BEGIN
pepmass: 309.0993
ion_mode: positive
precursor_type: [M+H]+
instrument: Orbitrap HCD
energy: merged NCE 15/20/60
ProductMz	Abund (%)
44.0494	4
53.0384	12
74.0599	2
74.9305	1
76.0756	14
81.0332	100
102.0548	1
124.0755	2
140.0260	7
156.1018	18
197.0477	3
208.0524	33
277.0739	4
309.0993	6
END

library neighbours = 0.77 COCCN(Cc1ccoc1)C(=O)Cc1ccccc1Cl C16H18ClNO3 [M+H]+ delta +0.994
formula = C15H17ClN2O3
fragments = 156.1018 C8H14NO2+; 81.0332 C5H5O+; 76.0756 C3H10NO+
smiles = C(CN(Cc1ccoc1)C(=O)Nc1ccccc1Cl)OC
